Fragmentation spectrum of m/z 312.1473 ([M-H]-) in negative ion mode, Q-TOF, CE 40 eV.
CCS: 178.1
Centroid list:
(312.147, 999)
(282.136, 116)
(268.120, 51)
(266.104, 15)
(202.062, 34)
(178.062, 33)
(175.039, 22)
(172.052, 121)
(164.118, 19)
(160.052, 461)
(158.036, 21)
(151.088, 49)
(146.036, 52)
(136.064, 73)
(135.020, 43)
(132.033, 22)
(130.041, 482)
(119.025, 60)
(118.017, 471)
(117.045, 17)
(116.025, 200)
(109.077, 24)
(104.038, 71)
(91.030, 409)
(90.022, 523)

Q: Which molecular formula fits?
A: C16H19N5O2
Q: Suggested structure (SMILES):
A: Cc1nn(C)c(C)c1C1COCCN1C(=O)c1c[nH]c(C#N)c1
Q: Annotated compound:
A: 4-[3-(1,3,5-trimethyl-1H-pyrazol-4-yl)morpholine-4-carbonyl]-1H-pyrrole-2-carbonitrile
